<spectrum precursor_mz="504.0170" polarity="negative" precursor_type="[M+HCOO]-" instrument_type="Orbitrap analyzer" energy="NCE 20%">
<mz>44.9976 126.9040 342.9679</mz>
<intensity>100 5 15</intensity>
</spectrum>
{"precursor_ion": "C19H15IN5O4-", "formula": "C18H14IN5O2", "rdbe": "14", "groups": "methoxy; nitrile; benzene ring", "smiles": "n1cn(N=Cc2cc(I)c(OCc3ccccc3C#N)c(OC)c2)cn1"}
